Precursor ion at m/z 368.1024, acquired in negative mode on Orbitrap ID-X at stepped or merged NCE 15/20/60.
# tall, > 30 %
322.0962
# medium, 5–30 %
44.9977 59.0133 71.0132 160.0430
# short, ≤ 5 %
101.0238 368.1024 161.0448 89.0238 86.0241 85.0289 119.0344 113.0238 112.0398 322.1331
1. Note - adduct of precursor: [M+HCOO]-
2. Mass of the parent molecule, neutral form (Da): 323.1039
3. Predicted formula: C12H21NO7S
4. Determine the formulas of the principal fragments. 322.0962 C12H20NO7S-, 160.0430 C6H10NO2S-, 71.0132 C3H3O2-, 59.0133 C2H3O2-, 44.9977 CHO2-
5. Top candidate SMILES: N(CCOC1OC(CO)C(O)C(O)C1O)C(=O)C=CSC
6. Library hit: Entadamide-a-beta-d-glucopyranoside
